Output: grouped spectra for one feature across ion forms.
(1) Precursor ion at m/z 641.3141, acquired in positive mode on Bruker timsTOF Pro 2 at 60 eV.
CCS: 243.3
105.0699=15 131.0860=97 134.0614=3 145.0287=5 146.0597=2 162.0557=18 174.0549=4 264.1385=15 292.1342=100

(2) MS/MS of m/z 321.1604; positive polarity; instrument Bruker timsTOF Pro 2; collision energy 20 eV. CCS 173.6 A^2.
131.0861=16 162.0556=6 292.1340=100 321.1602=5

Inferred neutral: 320.1534 from 641.3141 as [2M+H]+; 320.1531 from 321.1604 as [M+H]+
Formula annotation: C20H20N2O2. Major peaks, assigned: from the [M+H]+ precursor, 292.1340 C19H18NO2+, 162.0556 C9H8NO2+, 131.0861 C10H11+. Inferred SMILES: O=C1NCC(C(=O)N2CCCc3ccccc3C2)c2ccccc21. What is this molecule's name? 4-(2,3,4,5-tetrahydro-1H-2-benzazepine-2-carbonyl)-1,2,3,4-tetrahydroisoquinolin-1-one.
